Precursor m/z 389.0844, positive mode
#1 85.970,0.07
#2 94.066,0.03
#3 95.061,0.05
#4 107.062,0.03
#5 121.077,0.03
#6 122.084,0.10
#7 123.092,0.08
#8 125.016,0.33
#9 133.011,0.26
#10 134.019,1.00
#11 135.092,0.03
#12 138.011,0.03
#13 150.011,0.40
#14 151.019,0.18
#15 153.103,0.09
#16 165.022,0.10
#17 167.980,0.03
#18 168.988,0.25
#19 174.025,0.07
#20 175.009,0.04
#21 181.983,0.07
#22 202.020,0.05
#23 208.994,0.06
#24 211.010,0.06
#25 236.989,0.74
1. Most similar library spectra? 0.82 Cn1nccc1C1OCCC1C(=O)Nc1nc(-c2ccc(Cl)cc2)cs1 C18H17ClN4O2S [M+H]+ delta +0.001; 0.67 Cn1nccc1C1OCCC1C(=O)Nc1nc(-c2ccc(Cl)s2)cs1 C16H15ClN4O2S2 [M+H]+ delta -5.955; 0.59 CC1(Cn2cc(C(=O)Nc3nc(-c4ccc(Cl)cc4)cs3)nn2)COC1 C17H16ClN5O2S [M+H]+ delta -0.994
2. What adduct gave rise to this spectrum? [M+H]+
3. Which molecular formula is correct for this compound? C18H17ClN4O2S
4. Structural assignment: Cn1nccc1C1OCCC1C(=O)Nc1ncc(-c2ccc(Cl)cc2)s1
5. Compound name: (2R,3R)-N-[5-(4-chlorophenyl)-1,3-thiazol-2-yl]-2-(1-methyl-1H-pyrazol-5-yl)oxolane-3-carboxamide
6. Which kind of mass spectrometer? Bruker timsTOF Pro 2
7. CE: 60 eV
8. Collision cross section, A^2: 195.1
